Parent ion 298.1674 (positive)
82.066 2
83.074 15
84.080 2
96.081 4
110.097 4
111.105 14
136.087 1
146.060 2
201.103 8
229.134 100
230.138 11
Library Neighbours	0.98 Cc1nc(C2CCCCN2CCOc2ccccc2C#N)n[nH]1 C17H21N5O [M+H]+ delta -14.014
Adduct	[M+H]+
Formula	C16H19N5O
Fragments	229.134 C14H17N2O+; 111.105 C7H13N+; 83.074 C5H9N+
Smiles	N#Cc1ccccc1OCCN1CCCCC1c1nc[nH]n1
Name	2-{2-[2-(1H-1,2,4-triazol-3-yl)piperidin-1-yl]ethoxy}benzonitrile
Instrument	Bruker timsTOF Pro 2
Collision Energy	40 eV
